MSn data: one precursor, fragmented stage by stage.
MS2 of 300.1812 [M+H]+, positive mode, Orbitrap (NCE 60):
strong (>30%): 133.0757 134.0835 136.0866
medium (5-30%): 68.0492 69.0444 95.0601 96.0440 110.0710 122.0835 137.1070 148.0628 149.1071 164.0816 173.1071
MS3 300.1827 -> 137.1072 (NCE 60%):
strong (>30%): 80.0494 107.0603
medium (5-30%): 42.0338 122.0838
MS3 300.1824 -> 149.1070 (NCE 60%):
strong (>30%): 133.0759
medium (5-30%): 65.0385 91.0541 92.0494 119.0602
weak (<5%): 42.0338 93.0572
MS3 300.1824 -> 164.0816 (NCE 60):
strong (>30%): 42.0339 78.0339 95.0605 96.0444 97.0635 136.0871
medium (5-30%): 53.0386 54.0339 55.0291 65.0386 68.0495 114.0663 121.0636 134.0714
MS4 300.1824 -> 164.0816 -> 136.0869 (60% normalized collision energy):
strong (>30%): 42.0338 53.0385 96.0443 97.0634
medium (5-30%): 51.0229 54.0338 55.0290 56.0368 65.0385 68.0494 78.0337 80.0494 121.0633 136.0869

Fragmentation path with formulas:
C16H22N5O+ -(C8H9N3O)-> C8H13N2+
C16H22N5O+ -(C7H9N3O)-> C9H13N2+
C16H22N5O+ -(C8H12N2)-> C8H10N3O+ -(CO)-> C7H10N3+
FORMULA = C16H21N5O
SMILES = Cc1nc2n(n1)CC(C(=O)Nc1ccccc1N(C)C)CC2
